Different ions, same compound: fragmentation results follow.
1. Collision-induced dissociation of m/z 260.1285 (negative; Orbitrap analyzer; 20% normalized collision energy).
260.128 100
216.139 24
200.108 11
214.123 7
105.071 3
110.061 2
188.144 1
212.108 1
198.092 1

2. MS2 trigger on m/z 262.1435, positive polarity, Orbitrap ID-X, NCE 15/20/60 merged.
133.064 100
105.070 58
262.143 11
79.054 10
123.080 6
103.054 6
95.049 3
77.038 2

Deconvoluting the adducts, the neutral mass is 261.1358 from 260.1285 as [M-H]-, 261.1362 from 262.1435 as [M+H]+.
1. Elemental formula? C15H19NO3
2. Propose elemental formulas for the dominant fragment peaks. from the [M+H]+ precursor, 133.064 C9H9O+; 105.070 C8H9+; 103.054 C8H7+; 79.054 C6H7+
3. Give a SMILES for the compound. C(=O)(c1cccc(C)c1C)N1CCCCC1C(=O)O
4. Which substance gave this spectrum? 1-(2,3-DIMETHYLBENZOYL)PIPERIDINE-2-CARBOXYLIC ACID
